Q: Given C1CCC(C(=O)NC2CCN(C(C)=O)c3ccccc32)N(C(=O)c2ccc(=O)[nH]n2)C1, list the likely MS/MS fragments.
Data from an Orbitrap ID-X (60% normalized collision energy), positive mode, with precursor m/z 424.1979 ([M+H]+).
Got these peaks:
84.081 | 57 <C5H10N+>; 110.060 | 3 <C6H8NO+>; 113.034 | 7; 115.054 | 2 <C9H7+>; 117.057 | 4 <C8H7N+>; 123.019 | 19 <C5H3N2O2+>; 130.065 | 5 <C9H8N+>; 132.081 | 100 <C9H10N+>; 141.029 | 58; 156.081 | 7 <C11H10N+>; 174.091 | 11 <C11H12NO+>; 206.092 | 63 <C10H12N3O2+>
